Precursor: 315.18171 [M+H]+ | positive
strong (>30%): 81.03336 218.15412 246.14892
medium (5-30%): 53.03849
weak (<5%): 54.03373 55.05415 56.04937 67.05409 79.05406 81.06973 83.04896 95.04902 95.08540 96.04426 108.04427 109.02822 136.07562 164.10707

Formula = C17H22N4O2
Rdbe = 9
Groups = amide; piperidine; furan
Smiles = O=C(c1ccc(Cn2ccnn2)o1)N1CCC2(CCCC2)CC1
Instrument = Orbitrap ID-X, MSn scans merged into one pseudo-MS2
Collision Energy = NCE 20/30/40/60 merged
